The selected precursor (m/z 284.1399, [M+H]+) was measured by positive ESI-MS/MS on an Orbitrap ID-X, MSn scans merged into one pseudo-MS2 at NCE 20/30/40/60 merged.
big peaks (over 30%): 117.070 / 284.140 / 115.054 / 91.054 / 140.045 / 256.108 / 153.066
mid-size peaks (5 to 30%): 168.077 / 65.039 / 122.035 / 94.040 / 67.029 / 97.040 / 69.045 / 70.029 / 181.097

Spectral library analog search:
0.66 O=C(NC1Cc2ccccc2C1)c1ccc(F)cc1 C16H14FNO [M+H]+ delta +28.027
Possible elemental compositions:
C9H17N9S (-0.5 ppm), C8H19ClFN7O (+0.9 ppm), C16H17N3O2 (+1.9 ppm), C14H22NO3P (-3.9 ppm), C8H21N5O4S (+4.2 ppm); 12 CHNOPSFCl formulas within 5 ppm
Molecular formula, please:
C16H17N3O2
What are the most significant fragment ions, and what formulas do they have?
256.108 C14H14N3O2+, 140.045 C5H6N3O2+, 117.070 C9H9+, 115.054 C9H7+, 91.054 C7H7+
RDB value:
10
Top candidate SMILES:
CCOC(=O)c1cnc(NC2(c3ccccc3)CC2)nc1
